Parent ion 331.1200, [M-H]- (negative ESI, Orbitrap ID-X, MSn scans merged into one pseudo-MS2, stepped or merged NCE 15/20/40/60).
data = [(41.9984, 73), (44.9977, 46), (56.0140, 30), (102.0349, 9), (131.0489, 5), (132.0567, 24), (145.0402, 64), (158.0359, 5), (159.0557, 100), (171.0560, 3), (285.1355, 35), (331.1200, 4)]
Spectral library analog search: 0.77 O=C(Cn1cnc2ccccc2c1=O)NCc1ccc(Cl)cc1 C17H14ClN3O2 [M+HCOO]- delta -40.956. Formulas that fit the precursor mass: C19H16N4O2 (-0.1 ppm), C10H18FN8O2P (-0.5 ppm), C12H22F2O8 (-3.0 ppm), C12H13FN10O (+4.5 ppm); 33 CHNOPSFCl formulas within 5 ppm. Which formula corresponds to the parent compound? C19H16N4O2. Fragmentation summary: 171.0560 C10H7N2O-; 159.0557 C9H7N2O-; 145.0402 C8H5N2O-; 102.0349 C7H4N-; 41.9984 CNO-. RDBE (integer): 14. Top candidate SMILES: CC(Cc1nc(-c2ccccc2)no1)NC(=O)c1cccc(C#N)c1. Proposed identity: 3-cyano-N-[1-(3-phenyl-1,2,4-oxadiazol-5-yl)propan-2-yl]benzamide.
